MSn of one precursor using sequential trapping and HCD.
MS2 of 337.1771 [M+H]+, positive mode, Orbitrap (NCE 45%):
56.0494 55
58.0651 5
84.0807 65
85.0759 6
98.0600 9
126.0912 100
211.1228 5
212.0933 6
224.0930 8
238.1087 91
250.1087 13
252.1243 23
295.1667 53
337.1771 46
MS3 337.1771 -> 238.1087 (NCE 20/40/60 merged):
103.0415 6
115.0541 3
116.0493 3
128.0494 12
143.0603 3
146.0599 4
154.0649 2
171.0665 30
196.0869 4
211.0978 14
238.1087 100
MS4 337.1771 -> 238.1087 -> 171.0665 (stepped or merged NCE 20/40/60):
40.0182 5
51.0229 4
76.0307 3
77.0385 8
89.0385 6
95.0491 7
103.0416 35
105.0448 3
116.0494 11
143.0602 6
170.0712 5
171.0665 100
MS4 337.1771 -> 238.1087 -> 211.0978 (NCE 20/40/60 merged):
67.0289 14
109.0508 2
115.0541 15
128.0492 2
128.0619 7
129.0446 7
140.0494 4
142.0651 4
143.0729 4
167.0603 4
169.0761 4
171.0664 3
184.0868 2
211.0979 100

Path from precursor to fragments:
C18H21N6O+ -(C5H9NO)-> C13H12N5+ -(C4H5N)-> C9H7N4+
C18H21N6O+ -(C5H9NO)-> C13H12N5+ -(CHN)-> C12H11N4+
1. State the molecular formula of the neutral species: C18H20N6O
2. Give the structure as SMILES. c1ccccc1-c1cc(N2CCCN(C(C)=O)CC2)n2ncnc2n1
